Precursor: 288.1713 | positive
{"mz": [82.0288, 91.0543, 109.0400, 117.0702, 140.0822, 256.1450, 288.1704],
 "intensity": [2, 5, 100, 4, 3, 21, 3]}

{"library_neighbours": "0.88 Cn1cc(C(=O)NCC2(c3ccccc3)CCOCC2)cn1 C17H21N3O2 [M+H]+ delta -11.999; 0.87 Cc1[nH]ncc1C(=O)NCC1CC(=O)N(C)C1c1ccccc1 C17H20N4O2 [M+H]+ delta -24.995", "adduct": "[M+H]+", "neutral_mass": "287.1634", "formula": "C16H21N3O2", "fragments": "256.1450 C15H18N3O+, 117.0702 C9H9+, 109.0400 C5H5N2O+, 91.0543 C7H7+", "neutral_losses": "CH4O (methanol) to 256.1450", "groups": "amide; methoxy; benzene ring; pyrazole", "smiles": "COCC(Cc1ccccc1)N(C)C(=O)c1cnn(C)c1", "instrument": "Bruker timsTOF Pro 2", "collision_energy": "stepped 20/40/60 eV", "ccs": "163.9"}
